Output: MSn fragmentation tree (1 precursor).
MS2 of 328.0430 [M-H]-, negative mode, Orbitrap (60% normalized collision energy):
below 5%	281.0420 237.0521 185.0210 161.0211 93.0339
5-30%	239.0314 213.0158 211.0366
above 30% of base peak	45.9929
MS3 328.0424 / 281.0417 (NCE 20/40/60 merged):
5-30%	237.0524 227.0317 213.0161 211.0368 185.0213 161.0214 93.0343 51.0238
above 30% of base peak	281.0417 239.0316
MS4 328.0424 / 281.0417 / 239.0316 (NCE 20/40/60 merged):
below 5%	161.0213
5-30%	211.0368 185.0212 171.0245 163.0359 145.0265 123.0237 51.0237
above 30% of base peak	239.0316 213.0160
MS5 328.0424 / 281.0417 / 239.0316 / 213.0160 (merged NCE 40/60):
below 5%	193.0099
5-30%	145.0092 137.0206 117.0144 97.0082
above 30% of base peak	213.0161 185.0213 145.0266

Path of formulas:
C14H9F3NO5-, minus HNO2 gives C14H8F3O3-, minus C2H2O gives C12H6F3O2-, minus C2H2 gives C10H4F3O2-
Question: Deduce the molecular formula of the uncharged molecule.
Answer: C14H10F3NO5
Question: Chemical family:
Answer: Organooxygen compounds / Carbonyl compounds
Question: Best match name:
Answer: Nitisinone
Question: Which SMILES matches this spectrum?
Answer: O=C1CCCC(=O)C1C(=O)c1ccc(C(F)(F)F)cc1[N+](=O)[O-]
